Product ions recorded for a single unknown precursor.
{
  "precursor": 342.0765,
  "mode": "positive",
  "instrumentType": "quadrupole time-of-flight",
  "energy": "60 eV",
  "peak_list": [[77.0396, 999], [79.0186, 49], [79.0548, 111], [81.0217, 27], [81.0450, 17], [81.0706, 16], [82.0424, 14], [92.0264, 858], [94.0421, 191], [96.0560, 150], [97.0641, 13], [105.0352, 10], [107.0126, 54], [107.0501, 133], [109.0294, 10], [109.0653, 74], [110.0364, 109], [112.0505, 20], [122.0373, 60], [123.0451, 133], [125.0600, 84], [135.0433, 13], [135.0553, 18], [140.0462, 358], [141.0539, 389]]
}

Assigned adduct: [M+H]+. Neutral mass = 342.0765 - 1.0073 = 341.0692 Da.
Candidate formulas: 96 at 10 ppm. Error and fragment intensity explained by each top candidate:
C14H11N7O2S -0.8 ppm, 100%
C15H17Cl2N3O2 -1.6 ppm, 100%
C11H9F2N7O4 +2.4 ppm, 100%
C13H15N3O6S +3.1 ppm, 100%
Both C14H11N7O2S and C13H15N3O6S rationalize the MS/MS pattern to the same extent, and the correct formula is C13H15N3O6S (+3.1 ppm, RDBE 8).
Fragments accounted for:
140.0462 C5H6N3O2+, loss of C8H10O4S
123.0451 C7H7O2+, loss of C6H9N3O4S
110.0364 C4H4N3O+, loss of C9H12O5S
107.0501 C7H7O+, loss of C6H9N3O5S
96.0560 C4H6N3+, loss of C9H10O6S
79.0548 C6H7+, loss of C7H9N3O6S
77.0396 C6H5+, loss of C7H11N3O6S; phenyl
So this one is 3-(2,5-dimethoxybenzenesulfonamido)-1-methyl-1H-pyrazole-5-carboxylic acid, C13H15N3O6S, with SMILES c1cc(OC)c(S(=O)(=O)Nc2cc(C(=O)O)n(C)n2)cc1OC.
